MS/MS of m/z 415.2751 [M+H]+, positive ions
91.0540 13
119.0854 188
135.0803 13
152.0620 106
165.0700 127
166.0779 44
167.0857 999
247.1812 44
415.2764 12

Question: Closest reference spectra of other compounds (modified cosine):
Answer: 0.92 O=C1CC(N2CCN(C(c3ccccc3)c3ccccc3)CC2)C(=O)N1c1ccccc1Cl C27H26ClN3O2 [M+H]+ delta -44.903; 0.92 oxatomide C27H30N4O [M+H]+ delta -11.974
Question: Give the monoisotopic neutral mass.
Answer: 414.2671
Question: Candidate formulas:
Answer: C20H36ClFN6 (+1.0 ppm), C13H38N10OS2 (+1.6 ppm), C28H34N2O (+1.7 ppm), C20H35F5N2O (+2.1 ppm), C19H40ClFN2O4 (+4.2 ppm); 24 CHNOPSFCl formulas within 5 ppm
Question: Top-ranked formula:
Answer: C28H34N2O
Question: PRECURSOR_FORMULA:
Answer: C28H35N2O+
Question: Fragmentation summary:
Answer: 247.1812 C15H23N2O+; 167.0857 C13H11+; 166.0779 C13H10+; 165.0700 C13H9+; 119.0854 C9H11+
Question: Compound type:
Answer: Benzenoids > Benzene and substituted derivatives > Diphenylmethanes
Question: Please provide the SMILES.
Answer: c1ccc(CCCN2CCN(CCOC(c3ccccc3)c3ccccc3)CC2)cc1
Question: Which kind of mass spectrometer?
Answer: Orbitrap ID-X
Question: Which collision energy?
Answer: merged NCE 20/30/60
